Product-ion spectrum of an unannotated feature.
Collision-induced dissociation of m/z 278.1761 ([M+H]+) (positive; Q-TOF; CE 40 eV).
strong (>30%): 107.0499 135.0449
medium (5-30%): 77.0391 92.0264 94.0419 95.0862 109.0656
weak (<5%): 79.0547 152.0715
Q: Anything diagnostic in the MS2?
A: 135.0449 = methylenedioxybenzyl or methoxybenzoyl; 77.0391 = phenyl
Q: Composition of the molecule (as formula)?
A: C16H23NO3
Q: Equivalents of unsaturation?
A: 6
Q: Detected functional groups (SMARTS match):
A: amide; methoxy; benzene ring
Q: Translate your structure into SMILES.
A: COCC1(CCNC(=O)c2cccc(OC)c2)CCC1
